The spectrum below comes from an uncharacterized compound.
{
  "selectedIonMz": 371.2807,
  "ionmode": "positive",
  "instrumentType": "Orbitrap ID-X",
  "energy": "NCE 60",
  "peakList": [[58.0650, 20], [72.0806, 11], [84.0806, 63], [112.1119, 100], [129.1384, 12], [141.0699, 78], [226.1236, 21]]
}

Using [M+H]+, the arithmetic 371.2807 - 1.0073 gives 370.2734 Da for M.
A 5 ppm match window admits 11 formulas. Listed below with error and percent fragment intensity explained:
C22H34N4O +0.4 ppm, 100%
C19H35FN4O2 -2.6 ppm, 75%
C17H34F4N4 +4.0 ppm, 68%
C12H35FN10S -4.5 ppm, 75%
C15H31FN10 +4.6 ppm, 68%
Highest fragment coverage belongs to C22H34N4O, which deviates by +0.4 ppm and has RDBE 8.
Interpretation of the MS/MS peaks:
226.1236 C15H16NO+, loss of C7H19N3
141.0699 C11H9+, loss of C11H26N4O
112.1119 C7H14N+, loss of C15H21N3O
84.0806 C5H10N+, loss of C17H25N3O
58.0650 C3H8N+, loss of C19H27N3O
Substructure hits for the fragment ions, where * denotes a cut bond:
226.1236 *CCCNC(=O)Cc1cccc2ccccc12
141.0699 *Cc1cccc2ccccc12
58.0650 *CCCN
Result: Naspm | C22H34N4O | NCCCNCCCCNCCCNC(=O)Cc1cccc2ccccc12
Can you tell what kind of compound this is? Benzenoids > Naphthalenes
